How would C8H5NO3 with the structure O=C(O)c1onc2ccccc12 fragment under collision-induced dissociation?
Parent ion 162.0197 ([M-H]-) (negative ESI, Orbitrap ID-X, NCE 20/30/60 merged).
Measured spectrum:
s over 30%	118.0293 [C7H4NO-] 90.0344 [C6H4N-]
m 5 to 30%	64.0188 50.0031 41.9981
w up to 5%	41.0028
